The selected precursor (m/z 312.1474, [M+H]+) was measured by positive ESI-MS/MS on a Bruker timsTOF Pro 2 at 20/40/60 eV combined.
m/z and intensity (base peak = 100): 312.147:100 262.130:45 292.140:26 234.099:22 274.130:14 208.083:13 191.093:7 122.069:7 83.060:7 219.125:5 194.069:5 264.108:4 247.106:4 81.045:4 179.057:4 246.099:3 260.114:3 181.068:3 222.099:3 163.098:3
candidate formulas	C13H18FN5O3 (+2.4 ppm), C13H26FNO2S2 (+3.9 ppm), C8H19ClFN9O (+5.2 ppm), C8H16F3N9O (-9.2 ppm); 27 CHNOPSFCl formulas within 10 ppm
formula	C13H18FN5O3
fragments	292.140 C13H18N5O3+; 274.130 C13H16N5O2+; 264.108 C11H14N5O3+; 262.130 C12H16N5O2+; 260.114 C12H14N5O2+; 246.099 C11H12N5O2+; 234.099 C10H12N5O2+; 208.083 C8H10N5O2+
neutral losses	FH (hydrogen fluoride) to 292.140
smiles	Cn1c(N2CCCC(F)(CO)C2)nc2c1c(=O)[nH]c(=O)n2C
